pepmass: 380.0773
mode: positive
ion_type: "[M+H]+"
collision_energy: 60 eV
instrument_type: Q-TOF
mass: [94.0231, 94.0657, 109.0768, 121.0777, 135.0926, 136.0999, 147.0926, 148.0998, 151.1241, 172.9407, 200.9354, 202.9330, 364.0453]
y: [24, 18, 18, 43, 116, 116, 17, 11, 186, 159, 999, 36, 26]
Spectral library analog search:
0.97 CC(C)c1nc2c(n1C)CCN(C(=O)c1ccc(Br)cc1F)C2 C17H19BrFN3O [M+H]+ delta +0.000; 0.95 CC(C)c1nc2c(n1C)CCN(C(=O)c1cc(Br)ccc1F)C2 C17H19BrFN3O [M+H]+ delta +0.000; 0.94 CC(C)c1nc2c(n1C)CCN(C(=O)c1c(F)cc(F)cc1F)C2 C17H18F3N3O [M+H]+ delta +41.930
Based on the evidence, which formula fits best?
C17H19BrFN3O
Exercise: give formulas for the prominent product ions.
200.9354 C7H3BrFO+, 172.9407 C6H3BrF+, 136.0999 C8H12N2+
From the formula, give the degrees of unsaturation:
9
Structure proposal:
CC(C)c1nc2c(n1C)CCN(C(=O)c1c(F)cccc1Br)C2
Compound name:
5-(2-bromo-6-fluorobenzoyl)-1-methyl-2-(propan-2-yl)-1H,4H,5H,6H,7H-imidazo[4,5-c]pyridine
